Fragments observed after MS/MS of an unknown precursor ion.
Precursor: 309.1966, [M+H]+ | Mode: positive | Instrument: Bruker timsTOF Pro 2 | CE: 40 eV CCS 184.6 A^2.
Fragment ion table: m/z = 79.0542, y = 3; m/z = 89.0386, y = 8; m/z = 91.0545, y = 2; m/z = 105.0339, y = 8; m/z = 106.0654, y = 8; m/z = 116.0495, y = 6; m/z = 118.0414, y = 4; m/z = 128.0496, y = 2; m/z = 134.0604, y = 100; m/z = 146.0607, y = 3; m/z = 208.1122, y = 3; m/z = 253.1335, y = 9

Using [M+H]+, the arithmetic 309.1966 - 1.0073 gives 308.1893 Da for M.
Candidates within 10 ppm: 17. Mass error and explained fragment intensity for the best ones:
C12H26ClFN6 +0.6 ppm, 79%
C20H24N2O +1.5 ppm, 100%
C17H25FN2O2 -2.2 ppm, 91%
C13H21FN8 +6.5 ppm, 27%
C17H28N2OS -9.4 ppm, 91%
Fragment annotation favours C20H24N2O, with a +1.5 ppm error and RDBE of 10.
How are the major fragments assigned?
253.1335 C16H17N2O+, loss of butene (C4H8)
134.0604 C8H8NO+, loss of C12H17N
118.0414 C8H6O+, loss of C12H19N2
116.0495 C8H6N+, loss of C12H19NO
106.0654 C7H8N+, loss of C13H17NO
105.0339 C7H5O+, loss of C13H20N2; benzoyl
89.0386 C7H5+, loss of C13H20N2O
Here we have 1-[4-(5-tert-butyl-2,3-dihydro-1H-indole-1-carbonyl)phenyl]methanamine, C20H24N2O, whose SMILES is c1cc(CN)ccc1C(=O)N1CCc2cc(C(C)(C)C)ccc21.
